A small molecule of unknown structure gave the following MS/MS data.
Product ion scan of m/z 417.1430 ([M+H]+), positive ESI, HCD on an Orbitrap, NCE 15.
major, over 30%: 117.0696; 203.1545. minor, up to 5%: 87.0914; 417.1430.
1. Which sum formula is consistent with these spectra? C20H24N4O2S2
2. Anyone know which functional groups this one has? tertiary amine; aniline nitrogen; sulfonamide; benzene ring; piperazine
3. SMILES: NS(=O)(=O)c1ccc(NC(=S)N2CCN(CC=Cc3ccccc3)CC2)cc1
